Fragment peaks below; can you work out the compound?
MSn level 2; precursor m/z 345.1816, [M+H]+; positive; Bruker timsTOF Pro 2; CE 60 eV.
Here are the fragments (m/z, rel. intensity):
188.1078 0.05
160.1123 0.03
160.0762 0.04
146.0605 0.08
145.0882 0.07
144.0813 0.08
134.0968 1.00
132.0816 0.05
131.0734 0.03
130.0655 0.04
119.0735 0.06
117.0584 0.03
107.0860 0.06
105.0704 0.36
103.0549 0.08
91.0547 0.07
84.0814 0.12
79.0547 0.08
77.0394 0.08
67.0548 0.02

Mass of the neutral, [M+H]+ basis: 345.1816 - 1.0073 = 344.1743 Da
Tolerance 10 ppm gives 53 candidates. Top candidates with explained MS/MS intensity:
C12H24N8O2S +0.1 ppm, 97%
C19H24N2O4 +2.1 ppm, 97%
C13H25N6O3P +5.1 ppm, 97%
C17H21FN6O -5.1 ppm, 97%
C19H25ClN4 -7.1 ppm, 97%
No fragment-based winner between C19H24N2O4 and C19H25ClN4; C19H24N2O4 is assigned (+2.1 ppm, RDBE 9).
Top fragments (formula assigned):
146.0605 C9H8NO+, loss of C10H17NO3
134.0968 C9H12N+, loss of C10H13NO4
105.0704 C8H9+, loss of C11H16N2O4
84.0814 C5H10N+, loss of C14H15NO4
79.0547 C6H7+, loss of C13H18N2O4
Fragment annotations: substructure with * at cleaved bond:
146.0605 *C(=O)N(*)c1cccc(C)c1C
134.0968 *CN(*)c1cccc(C)c1C
105.0704 *c1cccc(C)c1C
84.0814 *NC1(*)CCCC1
The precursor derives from 1-[1-(2,3-dimethylphenyl)-5-oxopyrrolidine-3-amido]cyclopentane-1-carboxylic acid (C19H24N2O4), SMILES Cc1c(C)cccc1N1CC(C(=O)NC2(C(=O)O)CCCC2)CC1=O.
